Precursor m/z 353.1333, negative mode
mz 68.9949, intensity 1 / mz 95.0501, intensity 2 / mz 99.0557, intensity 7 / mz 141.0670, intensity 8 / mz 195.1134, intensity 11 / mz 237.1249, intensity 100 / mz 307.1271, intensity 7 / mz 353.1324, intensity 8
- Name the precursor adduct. [M+HCOO]-
- What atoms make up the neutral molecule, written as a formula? C13H19F3N2O3
- Fragment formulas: 307.1271 C13H18F3N2O3-, 237.1249 C12H17N2O3-, 195.1134 C10H15N2O2-, 141.0670 C6H9N2O2-, 99.0557 C4H7N2O-
- functional_groups: amide; alcohol; trifluoromethyl
- Translate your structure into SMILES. C(F)(F)(F)C1(O)CCCN(C(=O)C2CN(C(C)=O)C2)CC1
- Instrument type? Bruker timsTOF Pro 2
- Collision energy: 20/40/60 eV combined
- CCS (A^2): 174.9
